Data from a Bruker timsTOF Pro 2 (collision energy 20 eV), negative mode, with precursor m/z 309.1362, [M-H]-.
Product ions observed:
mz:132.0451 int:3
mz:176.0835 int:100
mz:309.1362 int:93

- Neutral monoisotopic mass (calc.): 310.1430
- Candidate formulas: C11H24Cl2N6 (-1.5 ppm), C17H18N4O2 (+1.6 ppm), C13H24ClFN2O3 (-8.0 ppm), C14H28ClO3P (-9.6 ppm); 31 CHNOPSFCl formulas within 10 ppm
- Formula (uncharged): C17H18N4O2
- Identify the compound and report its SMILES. Cc1ccc2oc(C(=O)Nc3cc(C4CCCC4)[nH]n3)cc2n1
- Identify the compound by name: N-(5-cyclopentyl-1H-pyrazol-3-yl)-5-methylfuro[3,2-b]pyridine-2-carboxamide
